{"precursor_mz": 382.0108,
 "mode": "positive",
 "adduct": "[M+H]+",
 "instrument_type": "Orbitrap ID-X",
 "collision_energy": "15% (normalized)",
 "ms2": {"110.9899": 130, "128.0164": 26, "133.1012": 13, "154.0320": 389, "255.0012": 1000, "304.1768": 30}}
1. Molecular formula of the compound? C16H16BrNO3S
2. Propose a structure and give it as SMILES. CC(NC(=O)c1cccs1)c1cc2c(cc1Br)OCCCO2
